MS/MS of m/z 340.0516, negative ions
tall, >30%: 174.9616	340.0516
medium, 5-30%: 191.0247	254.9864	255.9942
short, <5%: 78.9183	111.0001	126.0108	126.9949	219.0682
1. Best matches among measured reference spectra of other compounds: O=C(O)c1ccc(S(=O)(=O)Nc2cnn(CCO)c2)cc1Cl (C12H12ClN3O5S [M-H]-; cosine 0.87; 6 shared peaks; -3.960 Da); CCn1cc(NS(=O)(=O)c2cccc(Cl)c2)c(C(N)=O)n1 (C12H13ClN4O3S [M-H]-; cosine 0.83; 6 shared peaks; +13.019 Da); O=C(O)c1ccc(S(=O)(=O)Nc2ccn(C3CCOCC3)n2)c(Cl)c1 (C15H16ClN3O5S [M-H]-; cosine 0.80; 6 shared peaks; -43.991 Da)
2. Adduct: [M-H]-
3. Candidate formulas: C20H8FN3O2 (-3.5 ppm), C14H16ClN3O3S (-3.6 ppm), C8H15ClF3N3O6 (-3.7 ppm); 53 CHNOPSFCl formulas within 5 ppm
4. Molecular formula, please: C14H16ClN3O3S
5. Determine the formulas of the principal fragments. 255.9942 C9H7ClN3O2S-
6. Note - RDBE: 8
7. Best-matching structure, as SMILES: n1(C2CCOCC2)cc(NS(=O)(=O)c2cccc(Cl)c2)cn1
8. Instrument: Orbitrap ID-X
9. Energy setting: 45% (normalized)
